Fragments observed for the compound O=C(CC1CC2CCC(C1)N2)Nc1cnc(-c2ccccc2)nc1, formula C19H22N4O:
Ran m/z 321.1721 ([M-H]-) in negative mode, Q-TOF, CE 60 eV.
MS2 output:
210.067/13,
170.072/100,
143.061/34
CCS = 188.5
